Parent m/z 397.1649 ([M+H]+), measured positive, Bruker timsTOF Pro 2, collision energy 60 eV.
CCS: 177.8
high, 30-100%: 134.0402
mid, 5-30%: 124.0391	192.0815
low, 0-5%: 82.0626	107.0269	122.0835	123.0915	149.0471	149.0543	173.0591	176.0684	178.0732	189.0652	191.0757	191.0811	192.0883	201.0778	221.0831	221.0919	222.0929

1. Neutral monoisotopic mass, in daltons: 396.1573
2. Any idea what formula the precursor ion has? C19H21F4N4O+
3. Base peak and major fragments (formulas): 192.0815 C11H11FNO+; 178.0732 C7H9F3N2+; 134.0402 C8H5FN+; 123.0915 C7H11N2+; 122.0835 C7H10N2+
4. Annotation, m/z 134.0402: C8H5FN+
5. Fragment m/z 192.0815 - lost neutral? C8H10F3N3
6. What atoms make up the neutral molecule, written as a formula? C19H20F4N4O
7. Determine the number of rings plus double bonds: 10
8. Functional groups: tertiary amine, nitrile, benzene ring, morpholine, pyrazole, trifluoromethyl, aryl fluoride
9. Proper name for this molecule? 4-({3-[3,5-dimethyl-1-(2,2,2-trifluoroethyl)-1H-pyrazol-4-yl]morpholin-4-yl}methyl)-3-fluorobenzonitrile
10. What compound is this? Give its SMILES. Cc1nn(CC(F)(F)F)c(C)c1C1COCCN1Cc1ccc(C#N)cc1F
